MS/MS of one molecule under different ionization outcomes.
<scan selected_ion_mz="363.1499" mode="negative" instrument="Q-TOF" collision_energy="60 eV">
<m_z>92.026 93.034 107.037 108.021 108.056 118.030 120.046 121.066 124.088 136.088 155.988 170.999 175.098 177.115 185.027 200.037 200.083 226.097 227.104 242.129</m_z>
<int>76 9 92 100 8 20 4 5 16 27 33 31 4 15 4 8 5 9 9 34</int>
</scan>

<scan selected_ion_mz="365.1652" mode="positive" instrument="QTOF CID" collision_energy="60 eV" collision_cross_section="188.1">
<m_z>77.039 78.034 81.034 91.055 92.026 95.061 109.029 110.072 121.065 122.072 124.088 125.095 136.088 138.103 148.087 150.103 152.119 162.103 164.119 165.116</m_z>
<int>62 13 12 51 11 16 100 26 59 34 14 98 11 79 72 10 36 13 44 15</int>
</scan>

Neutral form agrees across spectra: 364.1572 from 363.1499 as [M-H]-; 364.1579 from 365.1652 as [M+H]+.
- Formula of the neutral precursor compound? C17H24N4O3S
- Assign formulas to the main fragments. from the [M+H]+ precursor, 148.087 C8H10N3+; 138.103 C7H12N3+; 121.065 C8H9O+; 91.055 C7H7+; 77.039 C6H5+
- Give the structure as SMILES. O(CC)c1ccc(S(=O)(=O)NC2CCc3nnc(C(C)C)n3C2)cc1
